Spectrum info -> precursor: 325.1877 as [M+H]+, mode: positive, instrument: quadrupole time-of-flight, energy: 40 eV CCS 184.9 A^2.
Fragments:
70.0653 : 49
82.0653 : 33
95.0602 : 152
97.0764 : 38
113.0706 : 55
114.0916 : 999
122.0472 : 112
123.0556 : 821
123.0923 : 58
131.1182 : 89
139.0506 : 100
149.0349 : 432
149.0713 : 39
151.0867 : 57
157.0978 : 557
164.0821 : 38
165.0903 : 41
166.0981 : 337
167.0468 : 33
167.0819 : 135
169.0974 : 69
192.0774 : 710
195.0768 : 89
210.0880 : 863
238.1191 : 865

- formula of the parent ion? C15H25N4O4+
- Exercise: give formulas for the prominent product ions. 238.1191 C11H16N3O3+, 210.0880 C9H12N3O3+, 192.0774 C9H10N3O2+, 123.0556 C6H7N2O+, 114.0916 C6H12NO+
- Deduce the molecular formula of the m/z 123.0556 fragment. C6H7N2O+
- Which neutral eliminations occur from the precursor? C4H9NO (morpholine) to 238.1191
- Anyone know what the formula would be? C15H24N4O4
- Connectivity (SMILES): CCOC(=O)c1cc(NC(=O)NCCN2CCOCC2)cn1C
